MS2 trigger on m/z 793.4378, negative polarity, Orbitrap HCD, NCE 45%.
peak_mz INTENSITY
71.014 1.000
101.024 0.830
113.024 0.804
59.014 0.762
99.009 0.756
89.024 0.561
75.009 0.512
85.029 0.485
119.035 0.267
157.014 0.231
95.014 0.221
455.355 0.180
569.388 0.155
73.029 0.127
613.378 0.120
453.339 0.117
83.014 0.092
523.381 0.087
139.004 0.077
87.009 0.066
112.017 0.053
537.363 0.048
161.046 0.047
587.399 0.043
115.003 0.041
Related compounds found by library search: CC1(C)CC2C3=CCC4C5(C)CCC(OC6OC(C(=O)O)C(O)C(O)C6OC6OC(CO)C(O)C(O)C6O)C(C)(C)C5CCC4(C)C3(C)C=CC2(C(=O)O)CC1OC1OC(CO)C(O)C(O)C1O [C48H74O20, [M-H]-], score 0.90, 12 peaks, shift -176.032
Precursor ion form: [M-H]-
What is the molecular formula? C42H66O14
Fragment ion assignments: 113.024 C5H5O3-, 101.024 C4H5O3-, 99.009 C4H3O3-, 71.014 C3H3O2-, 59.014 C2H3O2-
Ring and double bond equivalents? 10
Which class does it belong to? Lipids and lipid-like molecules > Prenol lipids
Best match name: Zingibroside R1
Resolved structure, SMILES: CC1(C)CCC2(C(=O)O)CCC3(C)C(=CCC4C5(C)CCC(OC6OC(C(=O)O)C(O)C(O)C6OC6OC(CO)C(O)C(O)C6O)C(C)(C)C5CCC43C)C2C1
Anyone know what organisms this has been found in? Hedera taurica, Panax japonicus
